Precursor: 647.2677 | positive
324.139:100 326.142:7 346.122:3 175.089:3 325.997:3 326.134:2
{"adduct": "[2M+H]+", "formula": "C15H21N3O3S", "groups": "lactam; sulfonamide; pyridine", "smiles": "CN1C(=O)CC(NS(=O)(=O)CCC2CC2)C1c1cccnc1", "instrument": "Bruker timsTOF Pro 2", "collision_energy": "40 eV", "ccs": "252.3"}
